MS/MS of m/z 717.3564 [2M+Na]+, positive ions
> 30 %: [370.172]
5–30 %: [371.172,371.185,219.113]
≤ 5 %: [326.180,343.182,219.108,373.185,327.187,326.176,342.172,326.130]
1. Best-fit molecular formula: C18H25N3O4
2. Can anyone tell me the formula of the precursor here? C36H50N6NaO8+
3. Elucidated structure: NC(=O)C1CCC(C2CCN(C(=O)c3onc4c3CCCC4)CC2)O1
4. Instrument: Bruker timsTOF Pro 2
5. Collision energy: 60 eV
6. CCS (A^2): 258.0
